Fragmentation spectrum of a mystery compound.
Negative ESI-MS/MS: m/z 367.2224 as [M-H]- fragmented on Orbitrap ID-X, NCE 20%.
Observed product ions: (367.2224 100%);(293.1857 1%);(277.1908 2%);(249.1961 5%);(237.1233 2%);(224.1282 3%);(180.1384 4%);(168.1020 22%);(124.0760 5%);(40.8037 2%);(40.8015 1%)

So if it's [M-H]-, the molecule itself is 367.2224 + 1.0073 = 368.2297 Da.
We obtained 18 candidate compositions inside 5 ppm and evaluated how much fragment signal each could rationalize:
C12H29FN8O4 +0.3 ppm, 82%
C15H28N8O3 +3.4 ppm, 87%
C19H32N2O5 -3.9 ppm, 92%
Given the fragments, C19H32N2O5 is the most plausible formula (-3.9 ppm; RDBE 5).
Annotated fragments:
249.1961 C15H25N2O-, loss of C4H6O4
224.1282 C12H18NO3-, loss of C7H13NO2
180.1384 C11H18NO-, loss of C8H13NO4
168.1020 C9H14NO2-, loss of C10H17NO3
124.0760 C7H10NO-, loss of C12H21NO4
Taken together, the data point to Perindopril (C19H32N2O5; CCCC(NC(C)C(=O)N1C(C(=O)O)CC2CCCCC21)C(=O)OCC).
Class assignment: Amino acids, peptides, and analogues
